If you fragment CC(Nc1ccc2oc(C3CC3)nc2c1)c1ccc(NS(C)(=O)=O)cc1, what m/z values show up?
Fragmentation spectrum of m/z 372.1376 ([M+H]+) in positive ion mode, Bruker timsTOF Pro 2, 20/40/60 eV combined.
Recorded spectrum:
120.081   100; 372.139   74; 174.079   18;
175.086   12; 198.059   11; 103.054   6;
119.073   4; 118.066   4; 278.129   3;
107.037   3; 77.039   3; 145.077   3;
94.065   3; 108.044   2; 93.058   2;
93.070   2
